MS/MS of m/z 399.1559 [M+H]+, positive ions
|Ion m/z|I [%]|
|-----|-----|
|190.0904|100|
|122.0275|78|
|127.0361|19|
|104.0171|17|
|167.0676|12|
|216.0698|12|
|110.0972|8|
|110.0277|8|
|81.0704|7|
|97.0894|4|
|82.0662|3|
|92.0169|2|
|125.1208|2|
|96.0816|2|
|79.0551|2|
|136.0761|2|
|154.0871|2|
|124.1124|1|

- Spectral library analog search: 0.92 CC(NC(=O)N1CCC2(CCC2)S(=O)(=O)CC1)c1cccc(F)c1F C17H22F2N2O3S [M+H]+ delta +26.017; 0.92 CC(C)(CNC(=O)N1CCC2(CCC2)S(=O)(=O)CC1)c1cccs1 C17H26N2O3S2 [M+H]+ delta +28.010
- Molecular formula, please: C19H24F2N2O3S
- Groups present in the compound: sulfone, urea, benzene ring, aryl fluoride
- SMILES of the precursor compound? O=C(NCC1CC1c1c(F)cccc1F)N1CCC2(CCC2)S(=O)(=O)CC1
- Instrument: Bruker timsTOF Pro 2
- Collision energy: 40 eV
- CCS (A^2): 188.4
